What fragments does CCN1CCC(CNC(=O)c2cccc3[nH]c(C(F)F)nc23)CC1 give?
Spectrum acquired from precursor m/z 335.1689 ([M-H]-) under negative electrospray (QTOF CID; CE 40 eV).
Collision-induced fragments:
major: [295.157 [C17H19N4O-] / 335.169 [C17H21F2N4O-]]
moderate: [147.036 [C8H4FN2-] / 315.162 [C17H20FN4O-] / 215.093 / 286.123 [C15H15FN4O-] / 231.081 / 223.057 / 185.059 [C10H7N3O-] / 127.030 [C8H3N2-] / 267.126 [C15H15N4O-]]
minor: [170.036 [C9H4N3O-]]
Ion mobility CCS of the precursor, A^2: 183.4
